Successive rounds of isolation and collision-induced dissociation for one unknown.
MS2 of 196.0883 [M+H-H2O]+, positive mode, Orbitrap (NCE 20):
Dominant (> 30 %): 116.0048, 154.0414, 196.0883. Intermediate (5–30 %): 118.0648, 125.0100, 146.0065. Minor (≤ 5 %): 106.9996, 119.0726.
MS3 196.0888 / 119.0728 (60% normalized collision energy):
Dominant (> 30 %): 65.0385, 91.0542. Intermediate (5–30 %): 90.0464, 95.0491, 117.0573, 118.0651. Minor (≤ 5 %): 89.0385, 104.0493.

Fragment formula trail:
C11H15ClN+, minus C3H6Cl gives C8H9N+
{"formula": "C11H16ClNO", "class": "Benzene and substituted derivatives / Halobenzenes", "smiles": "c1(Cl)ccccc1C(O)CNC(C)C", "name": "Clorprenaline"}
